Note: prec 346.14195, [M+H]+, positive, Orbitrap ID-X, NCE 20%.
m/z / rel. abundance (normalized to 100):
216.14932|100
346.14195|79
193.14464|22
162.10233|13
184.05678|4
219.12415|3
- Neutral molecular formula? C17H20ClN5O
- Ion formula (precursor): C17H21ClN5O+
- Annotate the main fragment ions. 216.14932 C13H18N3+, 162.10233 C9H12N3+
- Give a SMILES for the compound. Clc1cnc(OC2CCN(c3ncnc4c3CCCC4)CC2)nc1
